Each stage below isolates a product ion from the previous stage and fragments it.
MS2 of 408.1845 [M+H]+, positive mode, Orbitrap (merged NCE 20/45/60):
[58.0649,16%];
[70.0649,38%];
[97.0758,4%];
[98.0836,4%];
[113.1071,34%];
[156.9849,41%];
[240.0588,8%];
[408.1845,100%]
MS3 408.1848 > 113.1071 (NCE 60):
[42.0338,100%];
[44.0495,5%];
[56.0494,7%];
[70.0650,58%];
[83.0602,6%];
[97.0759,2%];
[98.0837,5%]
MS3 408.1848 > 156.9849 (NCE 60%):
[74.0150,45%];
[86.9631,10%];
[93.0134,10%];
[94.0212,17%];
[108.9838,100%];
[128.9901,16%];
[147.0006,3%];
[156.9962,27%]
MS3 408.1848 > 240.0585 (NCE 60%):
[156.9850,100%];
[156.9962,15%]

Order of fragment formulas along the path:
C21H28ClFN3O2+ -(C15H15ClFNO2)-> C6H13N2+
C21H28ClFN3O2+ -(C14H25N3O)-> C7H3ClFO+
C21H28ClFN3O2+ -(C9H16N2O)-> C12H12ClFNO+
Molecular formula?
C21H27ClFN3O2
Translate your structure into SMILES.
CN1CCN(CC#CCOC2CCN(C(=O)c3c(F)cccc3Cl)CC2)CC1
